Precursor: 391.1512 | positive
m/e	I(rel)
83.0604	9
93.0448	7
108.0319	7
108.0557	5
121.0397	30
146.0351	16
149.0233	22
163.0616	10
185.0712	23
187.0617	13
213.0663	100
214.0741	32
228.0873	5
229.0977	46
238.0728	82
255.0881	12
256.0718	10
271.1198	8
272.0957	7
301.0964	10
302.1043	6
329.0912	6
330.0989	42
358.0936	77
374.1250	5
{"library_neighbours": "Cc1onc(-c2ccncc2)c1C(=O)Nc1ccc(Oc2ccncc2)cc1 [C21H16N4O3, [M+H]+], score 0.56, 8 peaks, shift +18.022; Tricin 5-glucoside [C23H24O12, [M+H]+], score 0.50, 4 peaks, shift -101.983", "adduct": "[M+H]+", "neutral_mass": "390.1440", "candidate_formulas": "C20H18N6O3 (-0.3 ppm), C19H28ClFO3S (+1.9 ppm), C11H24ClFN6O6 (+2.4 ppm), C15H21F3N6OS (-2.7 ppm), C17H25ClF2N4S (-4.4 ppm); 70 CHNOPSFCl formulas within 5 ppm", "formula": "C20H18N6O3", "name": "BAY 61-3606", "smiles": "COc1ccc(-c2cc3nccn3c(Nc3ncccc3C(N)=O)n2)cc1OC", "instrument": "Orbitrap ID-X", "collision_energy": "NCE 60"}
